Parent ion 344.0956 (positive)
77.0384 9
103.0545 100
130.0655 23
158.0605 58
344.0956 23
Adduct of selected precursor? [M+H]+. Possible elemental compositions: C12H23Cl2N3O2S (-1.4 ppm), C18H17NO4S (+1.4 ppm), C16H19F2NOS2 (+2.1 ppm), C16H14FN5OS (-5.8 ppm), C12H22ClNO6S (+7.8 ppm); 85 CHNOPSFCl formulas within 10 ppm. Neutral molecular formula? C18H17NO4S. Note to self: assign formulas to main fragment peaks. 158.0605 C10H8NO+, 130.0655 C9H8N+, 103.0545 C8H7+, 77.0384 C6H5+. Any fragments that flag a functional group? 77.0384 = phenyl. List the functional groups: sulfone; benzene ring. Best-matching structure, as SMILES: c1cccc(-c2nc(CS(=O)(=O)CCOc3ccccc3)co2)c1. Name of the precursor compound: 4-[(2-phenoxyethanesulfonyl)methyl]-2-phenyl-1,3-oxazole. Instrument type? Bruker timsTOF Pro 2. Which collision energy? 20/40/60 eV combined. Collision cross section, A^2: 174.7.
